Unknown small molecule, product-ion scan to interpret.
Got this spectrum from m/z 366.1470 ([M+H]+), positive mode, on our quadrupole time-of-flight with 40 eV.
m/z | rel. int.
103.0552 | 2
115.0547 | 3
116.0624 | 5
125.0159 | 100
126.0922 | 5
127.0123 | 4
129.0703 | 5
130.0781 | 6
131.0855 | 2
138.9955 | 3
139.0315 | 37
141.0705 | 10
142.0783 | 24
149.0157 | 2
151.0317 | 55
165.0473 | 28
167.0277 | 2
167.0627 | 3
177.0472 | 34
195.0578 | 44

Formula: C19H24ClNO4
Groups: carboxylic acid, amide, benzene ring, aryl chloride
Smiles: O=C(O)C1CCC(NC(=O)C2(c3ccccc3Cl)CCOCC2)CC1
Name: 4-[4-(2-chlorophenyl)oxane-4-amido]cyclohexane-1-carboxylic acid
